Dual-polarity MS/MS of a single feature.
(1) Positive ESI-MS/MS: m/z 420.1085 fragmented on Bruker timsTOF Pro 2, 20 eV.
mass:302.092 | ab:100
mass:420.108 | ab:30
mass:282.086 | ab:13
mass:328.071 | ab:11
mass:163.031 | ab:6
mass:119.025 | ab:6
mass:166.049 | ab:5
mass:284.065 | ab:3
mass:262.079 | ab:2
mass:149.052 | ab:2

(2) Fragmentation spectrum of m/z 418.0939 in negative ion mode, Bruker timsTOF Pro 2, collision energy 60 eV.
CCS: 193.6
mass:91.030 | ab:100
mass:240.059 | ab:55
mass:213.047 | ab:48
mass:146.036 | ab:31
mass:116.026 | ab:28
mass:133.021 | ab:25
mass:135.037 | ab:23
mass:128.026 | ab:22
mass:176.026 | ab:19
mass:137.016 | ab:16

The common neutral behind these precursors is 419.1012 from 420.1085 as [M+H]+, 419.1012 from 418.0939 as [M-H]-.
Q: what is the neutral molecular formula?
C19H13F4N5O2
Which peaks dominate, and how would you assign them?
from the [M-H]- precursor, 213.047 C12H6FN2O-, 146.036 C7H4N3O-, 133.021 C7H2FN2-, 116.026 C6H2N3-, 91.030 C5H3N2-
Proposed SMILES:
c1ccc(-c2noc(C3(C(F)(F)F)CCN(C(=O)c4ccc(C#N)[nH]4)C3)n2)cc1F
